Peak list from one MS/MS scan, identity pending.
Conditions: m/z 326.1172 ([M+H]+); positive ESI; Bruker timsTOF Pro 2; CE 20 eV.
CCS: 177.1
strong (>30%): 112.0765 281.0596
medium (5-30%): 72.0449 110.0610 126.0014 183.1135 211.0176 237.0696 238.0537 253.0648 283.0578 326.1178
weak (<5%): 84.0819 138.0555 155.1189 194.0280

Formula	C14H19N3O4S
Name	5-[1-(dimethylcarbamoyl)piperidine-4-amido]thiophene-3-carboxylic acid
Smiles	CN(C)C(=O)N1CCC(C(=O)Nc2cc(C(=O)O)cs2)CC1
